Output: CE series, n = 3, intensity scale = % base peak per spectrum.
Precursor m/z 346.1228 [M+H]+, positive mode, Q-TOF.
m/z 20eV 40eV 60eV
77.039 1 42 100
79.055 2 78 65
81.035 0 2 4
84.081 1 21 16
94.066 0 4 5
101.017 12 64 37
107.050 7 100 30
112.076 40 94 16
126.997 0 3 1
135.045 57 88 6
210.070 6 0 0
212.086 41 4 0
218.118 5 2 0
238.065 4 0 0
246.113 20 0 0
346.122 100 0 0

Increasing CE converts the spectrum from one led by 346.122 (C17H20N3O3S+) to one led by 77.039 (C6H5+).
Question: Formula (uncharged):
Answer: C17H19N3O3S
Question: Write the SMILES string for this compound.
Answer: O=C(Nc1nccs1)C1CCN(C(=O)C2CC2c2ccco2)CC1
